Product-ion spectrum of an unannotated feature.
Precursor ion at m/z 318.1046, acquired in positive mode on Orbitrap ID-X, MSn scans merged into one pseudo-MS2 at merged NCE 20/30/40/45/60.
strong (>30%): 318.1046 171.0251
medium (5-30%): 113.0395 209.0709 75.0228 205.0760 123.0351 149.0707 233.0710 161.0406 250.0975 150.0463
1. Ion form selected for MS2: [M+H]+
2. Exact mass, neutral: 317.0976
3. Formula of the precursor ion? C16H14F2N3O2+
4. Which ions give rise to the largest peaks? 250.0975 C15H12N3O+, 233.0710 C15H9N2O+, 171.0251 C8H5F2O2+, 75.0228 C6H3+
5. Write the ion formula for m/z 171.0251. C8H5F2O2+
6. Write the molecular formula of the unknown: C16H13F2N3O2
7. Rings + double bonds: 11
8. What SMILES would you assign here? Cc1[nH]nc2cc(NC(=O)c3cccc(OC(F)F)c3)ccc12
